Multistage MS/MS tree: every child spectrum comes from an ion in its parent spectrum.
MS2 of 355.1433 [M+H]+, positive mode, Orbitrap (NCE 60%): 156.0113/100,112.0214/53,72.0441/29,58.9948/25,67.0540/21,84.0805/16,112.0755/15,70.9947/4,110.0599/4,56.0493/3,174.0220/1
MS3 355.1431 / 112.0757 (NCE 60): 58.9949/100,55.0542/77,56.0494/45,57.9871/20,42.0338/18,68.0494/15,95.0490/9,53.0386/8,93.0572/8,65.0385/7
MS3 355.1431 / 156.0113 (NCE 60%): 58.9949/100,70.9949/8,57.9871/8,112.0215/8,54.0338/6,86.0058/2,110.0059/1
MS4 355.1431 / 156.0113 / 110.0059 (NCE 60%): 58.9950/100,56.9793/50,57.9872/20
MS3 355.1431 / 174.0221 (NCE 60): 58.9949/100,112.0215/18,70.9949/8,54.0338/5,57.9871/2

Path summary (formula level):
C15H23N4O4S+, minus C9H13N3O3S gives C6H10NO+
C15H23N4O4S+, minus C9H17N3O2 gives C6H6NO2S+, minus CH2O2 gives C5H4NS+
1. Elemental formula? C15H22N4O4S
2. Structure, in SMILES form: CC(NC(=O)C1CCN(C(=O)N(C)C)CC1)c1ncc(C(=O)O)s1
